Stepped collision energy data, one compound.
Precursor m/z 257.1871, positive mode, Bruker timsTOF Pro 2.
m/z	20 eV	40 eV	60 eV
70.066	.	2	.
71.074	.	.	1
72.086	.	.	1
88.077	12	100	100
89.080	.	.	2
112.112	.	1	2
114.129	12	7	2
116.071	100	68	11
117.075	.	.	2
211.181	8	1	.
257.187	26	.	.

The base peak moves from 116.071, C5H10NO2+, at the lowest energy to 88.077, C4H10NO+, at the highest.
{"adduct": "[M+H]+", "fragments": "116.071 C5H10NO2+; 114.129 C7H16N+; 88.077 C4H10NO+", "formula": "C13H24N2O3", "smiles": "CC(C(=O)O)N(C)CC(=O)N1C(C)CCCC1C"}
